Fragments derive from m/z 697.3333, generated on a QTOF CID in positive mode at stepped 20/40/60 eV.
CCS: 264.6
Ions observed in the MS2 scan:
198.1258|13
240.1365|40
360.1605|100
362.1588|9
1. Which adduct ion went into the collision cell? [2M+Na]+
2. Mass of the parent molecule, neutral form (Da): 337.1712
3. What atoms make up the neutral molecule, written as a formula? C18H27NO3S
4. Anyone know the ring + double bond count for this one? 6
5. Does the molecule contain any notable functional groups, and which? amide; sulfone; benzene ring
6. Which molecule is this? N-[(1-methyl-1,2,3,4-tetrahydronaphthalen-1-yl)methyl]-2-(2-methylpropane-2-sulfonyl)acetamide
7. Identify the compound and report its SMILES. c1ccc2c(c1)C(C)(CNC(=O)CS(=O)(=O)C(C)(C)C)CCC2
